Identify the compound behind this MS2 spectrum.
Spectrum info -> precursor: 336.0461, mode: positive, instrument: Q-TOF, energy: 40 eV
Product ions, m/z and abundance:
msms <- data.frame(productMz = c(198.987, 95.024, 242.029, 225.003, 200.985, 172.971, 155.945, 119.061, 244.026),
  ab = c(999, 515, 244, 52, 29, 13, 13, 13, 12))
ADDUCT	[M+H]+
FORMULA	C13H14BrN5O
GROUPS	amide, pyridine, piperazine, pyrazole, aryl bromide
SMILES	O=C(c1cn[nH]c1)N1CCN(c2ccc(Br)cn2)CC1
